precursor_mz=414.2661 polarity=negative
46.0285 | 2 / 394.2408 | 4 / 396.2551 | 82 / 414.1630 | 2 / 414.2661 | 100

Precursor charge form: [M-H]-
Possible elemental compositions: C25H37NO4 (+2.7 ppm), C19H39F2NO6 (-2.8 ppm), C15H36ClF2N9 (-4.0 ppm), C25H38ClN3 (-4.9 ppm), C14H37N7O7 (-5.0 ppm); 18 CHNOPSFCl formulas within 5 ppm
Molecular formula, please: C25H37NO4
What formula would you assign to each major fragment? 396.2551 C25H34NO3-
Which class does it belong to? Benzene and substituted derivatives / Benzyl alcohols
2D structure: OCc1cc(C(O)CNCCCCCCOCCCCc2ccccc2)ccc1O
Molecule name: salmeterol
Which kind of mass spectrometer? Orbitrap ID-X
Energy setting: NCE 20%
